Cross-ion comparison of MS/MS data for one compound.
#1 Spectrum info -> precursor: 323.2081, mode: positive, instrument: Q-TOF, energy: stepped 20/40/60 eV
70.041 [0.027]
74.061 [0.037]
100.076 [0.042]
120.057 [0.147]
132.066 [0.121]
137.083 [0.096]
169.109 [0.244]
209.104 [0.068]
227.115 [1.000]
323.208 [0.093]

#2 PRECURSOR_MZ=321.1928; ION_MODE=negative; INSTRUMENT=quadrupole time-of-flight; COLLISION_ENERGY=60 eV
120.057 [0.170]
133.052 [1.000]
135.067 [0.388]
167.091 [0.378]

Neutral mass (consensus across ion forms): 322.2008 from 323.2081 as [M+H]+, 322.2001 from 321.1928 as [M-H]-
Which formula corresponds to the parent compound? C16H26N4O3
Write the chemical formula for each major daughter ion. from the [M+H]+ precursor, 227.115 C9H15N4O3+, 169.109 C7H13N4O+, 137.083 C6H9N4+, 132.066 C5H10NO3+, 120.057 C6H6N3+
Structure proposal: COC1CC(c2ncn[nH]2)N(C(=O)COC2CCC(C)CC2)C1
